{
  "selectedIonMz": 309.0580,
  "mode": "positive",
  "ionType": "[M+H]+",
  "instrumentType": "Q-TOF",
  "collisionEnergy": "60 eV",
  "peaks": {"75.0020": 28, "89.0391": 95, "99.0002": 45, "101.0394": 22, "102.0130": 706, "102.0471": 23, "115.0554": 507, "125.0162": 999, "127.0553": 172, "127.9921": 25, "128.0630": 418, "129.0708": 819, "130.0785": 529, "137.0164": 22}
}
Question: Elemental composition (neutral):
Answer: C13H13ClN4OS
Question: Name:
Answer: 1-[(4-chlorophenyl)(cyclopropyl)methyl]-3-(1,3,4-thiadiazol-2-yl)urea
Question: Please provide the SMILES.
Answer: O=C(Nc1nncs1)NC(c1ccc(Cl)cc1)C1CC1
